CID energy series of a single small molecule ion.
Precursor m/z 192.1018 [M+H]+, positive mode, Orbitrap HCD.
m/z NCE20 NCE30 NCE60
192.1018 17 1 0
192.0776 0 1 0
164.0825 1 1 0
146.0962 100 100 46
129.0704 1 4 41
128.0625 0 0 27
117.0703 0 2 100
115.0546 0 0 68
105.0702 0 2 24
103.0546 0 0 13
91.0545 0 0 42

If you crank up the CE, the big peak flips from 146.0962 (C10H12N+) to 117.0703 (C9H9+).
Molecular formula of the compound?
C11H13NO2
Can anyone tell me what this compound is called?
3-phenylpyrrolidine-2-carboxylic Acid
Structure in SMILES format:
O=C(O)C1NCCC1c1ccccc1
